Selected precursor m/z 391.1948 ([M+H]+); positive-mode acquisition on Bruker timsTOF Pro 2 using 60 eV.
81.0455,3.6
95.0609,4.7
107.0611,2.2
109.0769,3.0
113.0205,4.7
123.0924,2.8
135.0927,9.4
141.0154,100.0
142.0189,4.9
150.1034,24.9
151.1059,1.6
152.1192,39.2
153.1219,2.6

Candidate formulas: C24H32Cl2 (-1.5 ppm), C20H24F2N4O2 (+2.0 ppm), C15H27FN6O3S (+6.6 ppm), C18H32ClN2O3P (+9.3 ppm); 92 CHNOPSFCl formulas within 10 ppm. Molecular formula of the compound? C20H24F2N4O2. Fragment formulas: 141.0154 C7H3F2O+; 113.0205 C6H3F2+; 95.0609 C5H7N2+. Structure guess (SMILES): c1ccc(F)c(C(=O)NC(C(=O)N2CCC(c3ccn[nH]3)CC2)C(C)C)c1F.
